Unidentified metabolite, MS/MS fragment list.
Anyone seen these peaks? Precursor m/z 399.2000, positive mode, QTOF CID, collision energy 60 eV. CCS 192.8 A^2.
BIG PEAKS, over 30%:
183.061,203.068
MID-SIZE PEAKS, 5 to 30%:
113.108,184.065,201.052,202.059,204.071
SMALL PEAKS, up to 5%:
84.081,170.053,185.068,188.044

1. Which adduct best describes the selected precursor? [M+H]+
2. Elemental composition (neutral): C22H24F2N4O
3. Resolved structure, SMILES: Cc1nnc(C(C)N2CCN(C(c3ccc(F)cc3)c3ccc(F)cc3)CC2)o1
